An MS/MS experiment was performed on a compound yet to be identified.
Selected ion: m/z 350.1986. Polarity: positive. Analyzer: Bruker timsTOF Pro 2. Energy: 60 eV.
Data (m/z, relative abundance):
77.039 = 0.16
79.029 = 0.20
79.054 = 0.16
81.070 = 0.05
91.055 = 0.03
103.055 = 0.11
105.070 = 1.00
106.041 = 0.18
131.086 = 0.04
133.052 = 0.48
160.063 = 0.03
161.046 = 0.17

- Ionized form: [M+H]+
- MolecularFormula: C20H23N5O
- Suggested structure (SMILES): Cc1cccc(C2(CNC(=O)Cc3nc4ncccn4n3)CCCC2)c1
- Annotated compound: N-{[1-(3-methylphenyl)cyclopentyl]methyl}-2-{[1,2,4]triazolo[1,5-a]pyrimidin-2-yl}acetamide
